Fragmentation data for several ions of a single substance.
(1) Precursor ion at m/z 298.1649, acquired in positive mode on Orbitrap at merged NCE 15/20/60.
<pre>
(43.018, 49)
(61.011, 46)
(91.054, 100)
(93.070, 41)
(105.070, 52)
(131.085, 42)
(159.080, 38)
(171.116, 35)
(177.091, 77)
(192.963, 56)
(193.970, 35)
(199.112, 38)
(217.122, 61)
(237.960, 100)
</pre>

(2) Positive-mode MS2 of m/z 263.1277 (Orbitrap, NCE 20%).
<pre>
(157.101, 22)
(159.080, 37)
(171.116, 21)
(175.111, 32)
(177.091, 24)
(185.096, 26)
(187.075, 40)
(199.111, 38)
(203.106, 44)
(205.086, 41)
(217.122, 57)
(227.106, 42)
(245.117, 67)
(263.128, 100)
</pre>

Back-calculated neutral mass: 280.1311 from 298.1649 as [M+NH4]+, 280.1310 from 263.1277 as [M+H-H2O]+.
1. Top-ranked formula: C15H20O5
2. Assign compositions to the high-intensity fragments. from the [M+H-H2O]+ precursor, 245.117 C15H17O3+; 227.106 C15H15O2+; 217.122 C14H17O2+; 205.086 C12H13O3+; 203.106 C13H15O2+
3. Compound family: Prenol lipids
4. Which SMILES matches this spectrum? C=C1C(=O)OC2OC3(C)CCC4C(C)CCC1C24OO3
5. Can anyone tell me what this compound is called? Artemisitene
6. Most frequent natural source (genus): Artemisia
